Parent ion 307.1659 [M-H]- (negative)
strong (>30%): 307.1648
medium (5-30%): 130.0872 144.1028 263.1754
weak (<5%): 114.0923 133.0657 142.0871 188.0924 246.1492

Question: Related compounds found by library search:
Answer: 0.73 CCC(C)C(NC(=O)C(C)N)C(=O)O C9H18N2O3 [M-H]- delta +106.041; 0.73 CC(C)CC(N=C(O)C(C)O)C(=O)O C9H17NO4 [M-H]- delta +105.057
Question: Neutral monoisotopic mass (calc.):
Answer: 308.1736
Question: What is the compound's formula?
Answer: C16H24N2O4
Question: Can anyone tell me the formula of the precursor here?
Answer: C16H23N2O4-
Question: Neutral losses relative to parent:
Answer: CO2 (carbon dioxide) to 263.1754
Question: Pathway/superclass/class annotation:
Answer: Amino acids and Peptides; Small peptides; Dipeptides
Question: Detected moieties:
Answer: carboxylic acid; amide; alcohol; primary amine; benzene ring
Question: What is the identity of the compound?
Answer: Bestatin
Question: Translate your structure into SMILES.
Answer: CC(C)CC(NC(=O)C(O)C(N)Cc1ccccc1)C(=O)O
Question: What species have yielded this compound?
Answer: Streptomyces olivoreticuli, Streptomyces abikoensis
Question: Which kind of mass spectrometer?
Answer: Orbitrap ID-X
Question: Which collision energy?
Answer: NCE 20
